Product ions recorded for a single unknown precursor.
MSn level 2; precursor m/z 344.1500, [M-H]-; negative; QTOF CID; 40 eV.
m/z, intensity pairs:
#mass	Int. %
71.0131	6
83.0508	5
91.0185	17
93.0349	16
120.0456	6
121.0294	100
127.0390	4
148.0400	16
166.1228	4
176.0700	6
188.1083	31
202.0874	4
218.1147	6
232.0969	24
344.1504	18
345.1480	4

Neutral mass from [M-H]-: 344.1500 + 1.0073 = 345.1573 Da.
Formula: C19H23NO5, -1.0 ppm, RDBE 9 (one of 50 candidates at 10 ppm).
Breaking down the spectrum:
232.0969 C13H14NO3-, loss of C6H8O2
188.1083 C12H14NO-, loss of C7H8O4
176.0700 C10H10NO2-, loss of C9H12O3
148.0400 C8H6NO2-, loss of C11H16O3
121.0294 C7H5O2-, loss of C12H17NO3
120.0456 C7H6NO-, loss of C12H16O4
93.0349 C6H5O-, loss of C13H17NO4
91.0185 C6H3O-, loss of C13H19NO4
71.0131 C3H3O2-, loss of C16H19NO3
ID: O=C(O)C1CC(C(=O)N(Cc2ccc3c(c2)OCO3)C2CCCC2)C1  FORMULA: C19H23NO5
